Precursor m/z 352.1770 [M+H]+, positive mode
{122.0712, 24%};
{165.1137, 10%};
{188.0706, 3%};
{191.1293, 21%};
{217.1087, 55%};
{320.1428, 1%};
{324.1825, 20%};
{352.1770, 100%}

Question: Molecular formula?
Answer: C19H21N5O2
Question: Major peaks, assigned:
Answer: 217.1087 C11H13N4O+, 191.1293 C10H15N4+, 122.0712 C6H8N3+
Question: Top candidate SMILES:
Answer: Cc1cccc(N2C(=O)CC(N3CCN(c4ncccn4)CC3)C2=O)c1
Question: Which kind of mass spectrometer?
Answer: Orbitrap ID-X
Question: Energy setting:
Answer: NCE 20%
